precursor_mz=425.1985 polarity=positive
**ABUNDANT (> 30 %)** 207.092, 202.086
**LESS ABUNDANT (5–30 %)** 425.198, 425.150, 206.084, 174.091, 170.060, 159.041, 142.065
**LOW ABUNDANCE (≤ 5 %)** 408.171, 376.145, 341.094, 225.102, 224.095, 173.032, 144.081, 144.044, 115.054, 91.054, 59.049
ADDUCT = [M+H]+
NEUTRAL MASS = 424.1899
FORMULA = C26H24N4O2
FRAGMENTS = 207.092 C14H11N2+, 202.086 C12H12NO2+, 170.060 C11H8NO+
GROUPS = amide, methoxy, benzene ring, indole, imidazole
SMILES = COCCn1c(C(=O)NC(c2ccccc2)c2nc3ccccc3[nH]2)cc2ccccc21
NAME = N-[1H-benzimidazol-2-yl(phenyl)methyl]-1-(2-methoxyethyl)-1H-indole-2-carboxamide
INSTRUMENT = Orbitrap ID-X
COLLISION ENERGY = NCE 20/30/60 merged
